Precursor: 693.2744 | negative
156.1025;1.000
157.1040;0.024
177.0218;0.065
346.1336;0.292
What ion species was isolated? [2M-H]-
Neutral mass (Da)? 347.1401
What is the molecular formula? C18H22ClN3O2
SMILES: CCC1(C(=O)O)CCCN(Cc2c[nH]nc2-c2cccc(Cl)c2)C1
Which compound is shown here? 1-{[3-(3-chlorophenyl)-1H-pyrazol-4-yl]methyl}-3-ethylpiperidine-3-carboxylic acid
MS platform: Bruker timsTOF Pro 2
CE: 40 eV
Collision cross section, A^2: 276.6
